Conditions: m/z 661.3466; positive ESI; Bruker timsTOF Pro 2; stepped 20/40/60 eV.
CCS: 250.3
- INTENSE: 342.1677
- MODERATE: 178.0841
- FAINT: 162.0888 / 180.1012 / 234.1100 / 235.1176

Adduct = [2M+Na]+
Formula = C18H25NO4
Precursor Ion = C36H50N2NaO8+
Smiles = CCOC(=O)C1CCCN(C(=O)C(C)Oc2cccc(C)c2)C1
